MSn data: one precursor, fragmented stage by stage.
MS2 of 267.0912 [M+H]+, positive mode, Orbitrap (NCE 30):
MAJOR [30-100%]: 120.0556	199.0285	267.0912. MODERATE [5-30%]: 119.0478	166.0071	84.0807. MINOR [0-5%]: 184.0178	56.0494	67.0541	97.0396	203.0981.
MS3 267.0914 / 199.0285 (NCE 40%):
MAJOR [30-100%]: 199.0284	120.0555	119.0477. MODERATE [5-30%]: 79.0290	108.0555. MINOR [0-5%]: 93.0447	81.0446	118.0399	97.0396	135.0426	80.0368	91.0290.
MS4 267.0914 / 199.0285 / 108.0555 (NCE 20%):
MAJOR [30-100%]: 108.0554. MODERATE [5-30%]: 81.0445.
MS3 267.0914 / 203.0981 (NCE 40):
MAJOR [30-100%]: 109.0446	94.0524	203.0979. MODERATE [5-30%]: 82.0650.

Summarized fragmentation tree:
C11H15N4O2S+, minus C5H8 gives C6H7N4O2S+
Q: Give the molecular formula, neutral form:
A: C11H14N4O2S
Q: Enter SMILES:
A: CCC1CC1NS(=O)(=O)c1cnc2cccnn12
